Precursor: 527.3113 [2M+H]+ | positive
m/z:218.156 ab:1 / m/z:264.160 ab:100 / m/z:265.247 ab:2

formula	C15H21NO3
smiles	c1cc(CNC(=O)CC(C)(C)C)ccc1CC(=O)O
instrument	Bruker timsTOF Pro 2
collision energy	20 eV
ccs	222.9
